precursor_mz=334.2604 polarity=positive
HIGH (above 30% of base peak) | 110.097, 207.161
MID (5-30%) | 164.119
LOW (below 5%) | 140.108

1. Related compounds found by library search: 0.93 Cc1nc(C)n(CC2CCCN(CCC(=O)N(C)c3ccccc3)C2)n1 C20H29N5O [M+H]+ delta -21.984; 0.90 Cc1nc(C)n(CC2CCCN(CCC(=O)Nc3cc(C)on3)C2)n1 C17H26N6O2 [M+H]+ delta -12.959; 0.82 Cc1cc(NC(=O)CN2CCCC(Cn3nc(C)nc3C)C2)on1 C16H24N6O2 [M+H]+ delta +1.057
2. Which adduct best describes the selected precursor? [M+H]+
3. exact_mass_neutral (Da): 333.2529
4. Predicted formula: C18H31N5O
5. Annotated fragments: 207.161 C11H19N4+; 164.119 C9H14N3+; 110.097 C7H12N+
6. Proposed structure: Cc1nc(C)n(CC2CCCN(CCC(=O)N3CCCCC3)C2)n1
7. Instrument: Bruker timsTOF Pro 2
8. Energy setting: 40 eV
9. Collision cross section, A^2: 180.2
